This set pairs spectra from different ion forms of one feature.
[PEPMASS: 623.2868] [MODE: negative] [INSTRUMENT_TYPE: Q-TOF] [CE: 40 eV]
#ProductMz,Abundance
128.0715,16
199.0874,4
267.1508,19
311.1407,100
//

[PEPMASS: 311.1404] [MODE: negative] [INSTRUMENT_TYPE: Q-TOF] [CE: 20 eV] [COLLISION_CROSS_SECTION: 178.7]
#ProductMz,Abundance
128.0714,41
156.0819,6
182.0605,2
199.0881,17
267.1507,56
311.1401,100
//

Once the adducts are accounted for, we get 312.1470 from 623.2868 as [2M-H]-; 312.1477 from 311.1404 as [M-H]-.
1. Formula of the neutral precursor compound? C18H20N2O3
2. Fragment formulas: from the [2M-H]- precursor, 311.1407 C18H19N2O3-, 267.1508 C17H19N2O-, 199.0874 C12H11N2O-, 128.0715 C6H10NO2-
3. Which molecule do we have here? rac-(3R,4R)-4-methyl-1-[3-(quinolin-4-yl)propanoyl]pyrrolidine-3-carboxylic acid
4. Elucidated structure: CC1CN(C(=O)CCc2ccnc3ccccc23)CC1C(=O)O
